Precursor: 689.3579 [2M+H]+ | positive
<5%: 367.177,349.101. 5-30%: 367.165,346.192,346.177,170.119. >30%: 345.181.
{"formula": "C19H24N2O4", "fragments": "345.181 C19H25N2O4+, 170.119 C9H16NO2+", "groups": "carboxylic acid; amide; benzene ring; pyrrolidine", "smiles": "C(=O)(NCC(=O)N1C(C(=O)O)CC2CCCCC21)c1ccccc1C", "instrument": "Bruker timsTOF Pro 2", "collision_energy": "20 eV", "ccs": "260.0"}
